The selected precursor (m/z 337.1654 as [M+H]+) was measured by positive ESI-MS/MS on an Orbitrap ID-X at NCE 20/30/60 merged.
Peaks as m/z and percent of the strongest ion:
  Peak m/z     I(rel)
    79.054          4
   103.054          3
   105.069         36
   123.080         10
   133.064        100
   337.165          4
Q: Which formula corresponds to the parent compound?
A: C19H20N4O2
Q: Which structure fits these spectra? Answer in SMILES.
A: Cc1ccc(C)c(C(=O)N2CCN(c3nc4cccnc4o3)CC2)c1
Q: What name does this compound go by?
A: 1-(2,5-DIMETHYLBENZOYL)-4-{[1,3]OXAZOLO[5,4-B]PYRIDIN-2-YL}PIPERAZINE
